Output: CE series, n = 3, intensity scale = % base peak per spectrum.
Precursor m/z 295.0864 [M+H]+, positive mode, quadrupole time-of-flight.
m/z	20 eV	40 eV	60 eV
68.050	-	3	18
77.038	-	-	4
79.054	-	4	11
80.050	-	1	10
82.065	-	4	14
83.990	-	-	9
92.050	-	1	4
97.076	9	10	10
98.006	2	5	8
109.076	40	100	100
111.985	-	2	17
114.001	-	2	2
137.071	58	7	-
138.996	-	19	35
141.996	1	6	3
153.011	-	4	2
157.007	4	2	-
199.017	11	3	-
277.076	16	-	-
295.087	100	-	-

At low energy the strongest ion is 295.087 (C12H15N4O3S+), but at high energy 109.076 (C6H9N2+) outgrows it.
FORMULA	C12H14N4O3S
SMILES	Cc1cc(C)n(CC(=O)NCc2nc(C(=O)O)cs2)n1
